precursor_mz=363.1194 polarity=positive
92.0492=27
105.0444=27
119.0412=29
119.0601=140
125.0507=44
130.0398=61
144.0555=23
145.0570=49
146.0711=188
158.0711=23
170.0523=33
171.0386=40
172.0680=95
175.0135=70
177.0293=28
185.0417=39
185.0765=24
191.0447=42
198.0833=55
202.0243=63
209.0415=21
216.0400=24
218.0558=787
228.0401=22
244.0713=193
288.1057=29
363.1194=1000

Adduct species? [M+H]+. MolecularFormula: C16H16F2N6S. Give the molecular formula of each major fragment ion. 244.0713 C10H12F2N3S+; 218.0558 C8H10F2N3S+; 172.0680 C7H8F2N3+; 146.0711 C8H8N3+; 119.0601 C7H7N2+. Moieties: nitrile, thioether, pyridine, piperazine, pyrimidine. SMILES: CSc1nc(C(F)F)cc(N2CCN(c3ccc(C#N)nc3)CC2)n1. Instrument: Orbitrap ID-X. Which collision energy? NCE 20/45/60 merged.
